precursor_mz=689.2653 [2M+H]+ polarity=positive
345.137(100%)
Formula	C17H17FN4O3
Instrument	Bruker timsTOF Pro 2
Collision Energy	20 eV
Ccs	244.3
